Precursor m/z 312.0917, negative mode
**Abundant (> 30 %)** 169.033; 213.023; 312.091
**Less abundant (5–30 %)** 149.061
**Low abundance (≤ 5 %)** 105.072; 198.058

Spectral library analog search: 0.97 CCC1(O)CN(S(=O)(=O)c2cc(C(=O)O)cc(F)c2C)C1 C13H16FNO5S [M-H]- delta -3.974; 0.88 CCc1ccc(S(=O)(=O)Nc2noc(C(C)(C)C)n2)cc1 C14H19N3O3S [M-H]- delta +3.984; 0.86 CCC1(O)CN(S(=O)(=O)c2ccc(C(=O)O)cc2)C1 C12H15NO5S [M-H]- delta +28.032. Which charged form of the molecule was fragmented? [M-H]-. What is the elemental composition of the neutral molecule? C14H19NO5S. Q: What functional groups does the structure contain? carboxylic acid, alcohol, sulfonamide, benzene ring. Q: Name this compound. 5-[(3-ethyl-3-hydroxyazetidin-1-yl)sulfonyl]-2,4-dimethylbenzoic acid. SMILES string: OC1(CC)CN(S(=O)(=O)c2cc(C(=O)O)c(C)cc2C)C1. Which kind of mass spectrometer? Bruker timsTOF Pro 2. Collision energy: 20 eV. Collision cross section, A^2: 168.1.
